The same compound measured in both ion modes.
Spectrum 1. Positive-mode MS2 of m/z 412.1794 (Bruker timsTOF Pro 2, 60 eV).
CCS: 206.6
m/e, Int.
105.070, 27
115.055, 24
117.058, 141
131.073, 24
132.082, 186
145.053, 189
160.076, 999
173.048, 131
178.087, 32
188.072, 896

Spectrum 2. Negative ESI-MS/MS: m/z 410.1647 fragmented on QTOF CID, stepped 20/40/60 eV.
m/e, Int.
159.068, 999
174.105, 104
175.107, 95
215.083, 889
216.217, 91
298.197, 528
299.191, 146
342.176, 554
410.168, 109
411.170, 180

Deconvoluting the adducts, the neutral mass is 411.1721 from 412.1794 as [M+H]+, 411.1720 from 410.1647 as [M-H]-.
formula: C23H26ClN3O2
fragments: from the [M+H]+ precursor, 188.072 C11H10NO2+, 160.076 C10H10NO+, 132.082 C9H10N+, 117.058 C8H7N+
smiles: CC1(C)C(=O)Nc2cc(C(=O)NCC(c3ccccc3Cl)N3CCCC3)ccc21
